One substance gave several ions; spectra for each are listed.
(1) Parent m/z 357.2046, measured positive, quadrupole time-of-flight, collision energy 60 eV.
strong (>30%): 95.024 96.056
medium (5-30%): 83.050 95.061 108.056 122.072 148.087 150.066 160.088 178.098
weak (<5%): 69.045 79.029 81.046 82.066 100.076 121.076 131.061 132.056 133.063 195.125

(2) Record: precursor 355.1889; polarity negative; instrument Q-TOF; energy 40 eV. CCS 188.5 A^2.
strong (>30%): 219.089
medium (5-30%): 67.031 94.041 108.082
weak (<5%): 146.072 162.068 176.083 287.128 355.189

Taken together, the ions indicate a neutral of 356.1973 from 357.2046 as [M+H]+, 356.1962 from 355.1889 as [M-H]-.
Formula: C18H24N6O2. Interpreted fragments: from the [M-H]- precursor, 219.089 C10H11N4O2-; 176.083 C9H10N3O-; 94.041 C4H4N3-; 67.031 C3H3N2-. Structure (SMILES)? C1(n2nccc2C(=O)NC2CCOCC2Nc2ccncn2)CCCC1.
